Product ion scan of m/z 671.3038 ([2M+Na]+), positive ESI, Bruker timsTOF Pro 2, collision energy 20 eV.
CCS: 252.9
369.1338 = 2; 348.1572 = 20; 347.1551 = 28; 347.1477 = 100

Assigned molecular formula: C18H20N4O2
Which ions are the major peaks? 347.1477 C18H20N4NaO2+
